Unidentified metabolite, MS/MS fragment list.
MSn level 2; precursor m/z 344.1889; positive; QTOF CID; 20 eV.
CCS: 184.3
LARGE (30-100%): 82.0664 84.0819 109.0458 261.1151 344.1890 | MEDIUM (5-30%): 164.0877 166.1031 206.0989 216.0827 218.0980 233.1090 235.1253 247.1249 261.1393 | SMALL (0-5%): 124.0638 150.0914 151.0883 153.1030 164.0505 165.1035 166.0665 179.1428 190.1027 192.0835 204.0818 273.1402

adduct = [M+H]+
formula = C18H22FN5O
smiles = O=C(c1cn(C2CCNCC2)nn1)N(Cc1ccccc1F)C1CC1
name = N-cyclopropyl-N-[(2-fluorophenyl)methyl]-1-(piperidin-4-yl)-1H-1,2,3-triazole-4-carboxamide
